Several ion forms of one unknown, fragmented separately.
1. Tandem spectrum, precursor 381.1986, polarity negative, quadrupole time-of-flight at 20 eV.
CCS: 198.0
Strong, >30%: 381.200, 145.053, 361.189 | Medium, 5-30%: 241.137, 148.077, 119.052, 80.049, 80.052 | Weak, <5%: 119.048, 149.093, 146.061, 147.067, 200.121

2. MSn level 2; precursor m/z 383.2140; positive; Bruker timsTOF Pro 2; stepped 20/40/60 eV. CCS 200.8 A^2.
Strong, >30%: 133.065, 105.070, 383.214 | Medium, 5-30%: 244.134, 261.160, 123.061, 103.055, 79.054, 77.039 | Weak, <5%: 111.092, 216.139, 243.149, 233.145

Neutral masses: 382.2059 from 381.1986 as [M-H]-; 382.2067 from 383.2140 as [M+H]+.
Question: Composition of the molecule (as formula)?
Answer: C23H27FN2O2
Question: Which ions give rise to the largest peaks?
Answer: from the [M-H]- precursor, 361.189 C23H25N2O2-; 148.077 C9H10NO-; 145.053 C9H7NO-; 119.048 C8H7O-; 80.049 C5H6N-
Question: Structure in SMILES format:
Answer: Cc1cc(C)cc(C(=O)N2CCCC(C(=O)NC(C)c3ccccc3F)C2)c1
